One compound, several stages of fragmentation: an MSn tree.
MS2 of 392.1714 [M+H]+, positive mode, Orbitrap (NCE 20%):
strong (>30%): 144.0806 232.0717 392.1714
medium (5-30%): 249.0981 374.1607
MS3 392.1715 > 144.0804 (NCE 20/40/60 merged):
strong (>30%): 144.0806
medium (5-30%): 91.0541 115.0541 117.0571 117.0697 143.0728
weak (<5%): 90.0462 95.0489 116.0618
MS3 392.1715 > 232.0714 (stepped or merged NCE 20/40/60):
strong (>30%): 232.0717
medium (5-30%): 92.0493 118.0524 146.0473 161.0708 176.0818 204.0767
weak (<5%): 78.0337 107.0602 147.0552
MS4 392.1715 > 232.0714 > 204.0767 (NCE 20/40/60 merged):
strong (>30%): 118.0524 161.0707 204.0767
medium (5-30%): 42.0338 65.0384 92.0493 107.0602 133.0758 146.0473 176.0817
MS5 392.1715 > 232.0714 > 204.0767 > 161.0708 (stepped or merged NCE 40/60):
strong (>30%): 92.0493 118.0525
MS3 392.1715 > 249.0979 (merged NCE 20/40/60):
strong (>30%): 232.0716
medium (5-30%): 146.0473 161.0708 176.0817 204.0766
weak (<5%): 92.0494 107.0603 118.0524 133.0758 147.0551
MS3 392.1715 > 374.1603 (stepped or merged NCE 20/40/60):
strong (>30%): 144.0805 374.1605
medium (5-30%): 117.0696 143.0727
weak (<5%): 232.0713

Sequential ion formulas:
C21H22N5O3+ -(C11H12N4O3)-> C10H10N+
C21H22N5O3+ -(C10H12N2)-> C11H10N3O3+ -(CO)-> C10H10N3O2+ -(CHNO)-> C9H9N2O+
C21H22N5O3+ -(C10H9N)-> C11H13N4O3+
C21H22N5O3+ -(H2O)-> C21H20N5O2+
Q: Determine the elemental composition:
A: C21H21N5O3
Q: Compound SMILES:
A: Cc1cc(C(=O)NCCc2c[nH]c3ccccc23)c2c(=O)n(C)c(=O)n(C)c2n1
Q: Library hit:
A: N-[2-(1H-INDOL-3-YL)ETHYL]-1,3,7-TRIMETHYL-2,4-DIOXO-1H,2H,3H,4H-PYRIDO[2,3-D]PYRIMIDINE-5-CARBOXAMIDE
